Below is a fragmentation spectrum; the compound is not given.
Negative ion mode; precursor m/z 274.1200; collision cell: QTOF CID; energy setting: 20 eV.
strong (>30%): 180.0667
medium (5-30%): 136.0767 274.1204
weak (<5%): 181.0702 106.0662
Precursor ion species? [M-H]-
What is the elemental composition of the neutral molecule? C14H17N3O3
Molecular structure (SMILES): COCc1cc(NCc2c[nH]nc2C)cc(C(=O)O)c1
